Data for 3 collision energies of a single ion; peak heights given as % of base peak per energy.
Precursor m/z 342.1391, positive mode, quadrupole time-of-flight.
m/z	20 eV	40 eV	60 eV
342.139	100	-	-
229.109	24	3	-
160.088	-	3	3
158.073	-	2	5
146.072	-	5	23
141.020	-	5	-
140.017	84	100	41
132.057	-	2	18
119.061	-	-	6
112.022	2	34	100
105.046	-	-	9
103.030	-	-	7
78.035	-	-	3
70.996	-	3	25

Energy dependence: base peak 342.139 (C17H20N5OS+) at low CE -> 112.022 (C5H6NS+) at high CE.
Ion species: [M+H]+. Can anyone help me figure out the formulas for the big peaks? 229.109 C12H13N4O+, 146.072 C8H8N3+, 140.017 C6H6NOS+, 132.057 C7H6N3+, 112.022 C5H6NS+. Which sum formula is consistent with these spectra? C17H19N5OS. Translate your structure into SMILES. Cc1nc(C)c(C(=O)N2CCCN(c3ncccc3C#N)CC2)s1. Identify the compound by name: 2-[4-(2,4-dimethyl-1,3-thiazole-5-carbonyl)-1,4-diazepan-1-yl]pyridine-3-carbonitrile.
